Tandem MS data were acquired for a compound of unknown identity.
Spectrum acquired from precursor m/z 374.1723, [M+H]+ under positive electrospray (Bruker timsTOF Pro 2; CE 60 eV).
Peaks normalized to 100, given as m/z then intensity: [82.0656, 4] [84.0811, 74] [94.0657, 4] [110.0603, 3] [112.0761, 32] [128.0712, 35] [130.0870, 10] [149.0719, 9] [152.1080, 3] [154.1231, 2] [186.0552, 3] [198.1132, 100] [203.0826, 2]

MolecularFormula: C19H23N3O5
Connectivity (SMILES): COc1ccc(-c2noc(CCCC(=O)N3CCCC(C(=O)O)C3)n2)cc1
